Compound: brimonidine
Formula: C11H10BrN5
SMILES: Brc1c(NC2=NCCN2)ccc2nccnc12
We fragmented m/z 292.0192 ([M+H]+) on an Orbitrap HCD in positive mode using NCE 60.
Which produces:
44.050	47
144.056	6
156.056	14
158.072	13
170.058	6
170.072	14
171.067	14
185.083	4
186.078	6
212.094	100
248.978	17
292.020	6
